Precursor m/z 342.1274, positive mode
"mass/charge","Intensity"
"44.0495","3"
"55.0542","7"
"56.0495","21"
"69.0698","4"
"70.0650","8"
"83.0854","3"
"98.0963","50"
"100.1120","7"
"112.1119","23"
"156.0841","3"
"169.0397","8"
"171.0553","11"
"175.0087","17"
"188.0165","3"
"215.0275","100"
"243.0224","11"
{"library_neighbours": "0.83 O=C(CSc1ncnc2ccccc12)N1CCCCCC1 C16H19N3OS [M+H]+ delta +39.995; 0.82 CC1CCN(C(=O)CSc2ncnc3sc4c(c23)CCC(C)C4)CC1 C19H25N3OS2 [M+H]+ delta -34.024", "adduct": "[M+H]+", "candidate_formulas": "C18H19N3O2S (+1.0 ppm), C9H19F4N3O6 (-2.6 ppm), C23H16FNO (-4.3 ppm), C17H24ClNO2S (-4.4 ppm); 31 CHNOPSFCl formulas within 5 ppm", "formula": "C18H19N3O2S", "fragments": "243.0224 C12H7N2O2S+, 215.0275 C11H7N2OS+, 171.0553 C10H7N2O+, 169.0397 C10H5N2O+, 112.1119 C7H14N+, 98.0963 C6H12N+, 70.0650 C4H8N+, 56.0495 C3H6N+", "smiles": "CC1CCN(C(=O)CSc2ncnc3c2oc2ccccc23)CC1", "instrument": "Orbitrap ID-X", "collision_energy": "NCE 60%"}
